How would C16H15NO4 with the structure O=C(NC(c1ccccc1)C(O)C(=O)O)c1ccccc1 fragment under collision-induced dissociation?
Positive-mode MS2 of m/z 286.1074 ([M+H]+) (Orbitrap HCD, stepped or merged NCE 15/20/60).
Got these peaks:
moz=77.0385; I=10; ion=C6H5+
moz=79.0540; I=10; ion=C6H7+
moz=91.0541; I=31; ion=C7H7+
moz=95.0490; I=43
moz=105.0334; I=100; ion=C7H5O+
moz=122.0600; I=91; ion=C7H8NO+
moz=240.1027; I=7; ion=C15H14NO2+
moz=286.1085; I=6; ion=C16H16NO4+
